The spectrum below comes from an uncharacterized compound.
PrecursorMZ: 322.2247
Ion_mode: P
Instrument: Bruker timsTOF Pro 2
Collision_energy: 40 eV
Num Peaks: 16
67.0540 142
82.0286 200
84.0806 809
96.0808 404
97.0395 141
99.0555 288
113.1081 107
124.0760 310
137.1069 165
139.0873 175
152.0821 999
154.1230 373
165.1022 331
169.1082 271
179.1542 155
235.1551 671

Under [M+H]+, neutral M equals 322.2247 - 1.0073 = 321.2174 Da.
How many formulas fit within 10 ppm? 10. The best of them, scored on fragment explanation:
C13H28FN5O3 -0.6 ppm, 38%
C14H32N3O3P -2.2 ppm, 55%
C16H27N5O2 +3.0 ppm, 100%
C11H28ClN9 +5.6 ppm, 56%
C11H25F2N9 -8.3 ppm, 88%
C16H27N5O2 accounts for the largest share of fragment intensity and is selected (+3.0 ppm, RDBE 6).
Going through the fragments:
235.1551 C12H19N4O+, loss of C4H9NO
165.1022 C9H13N2O+, loss of C7H15N3O
154.1230 C9H16NO+, loss of C7H12N4O
152.0821 C7H10N3O+, loss of C9H18N2O
124.0760 C7H10NO+, loss of C9H18N4O
96.0808 C6H10N+, loss of C10H18N4O2
84.0806 C5H10N+, loss of C11H18N4O2
Observed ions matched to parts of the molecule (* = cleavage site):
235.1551 *C1CCCC1NC(=O)c1nnn(C(C)C)c1C
154.1230 *C1CCCC1N1CCC(O)C1
152.0821 *C(=O)c1nnn(C(C)C)c1C
124.0760 *CCC(*)N1CCC(O)C1
This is N-[(1R,2S)-2-(3-hydroxypyrrolidin-1-yl)cyclopentyl]-5-methyl-1-(propan-2-yl)-1H-1,2,3-triazole-4-carboxamide (C16H27N5O2): Cc1c(C(=O)NC2CCCC2N2CCC(O)C2)nnn1C(C)C
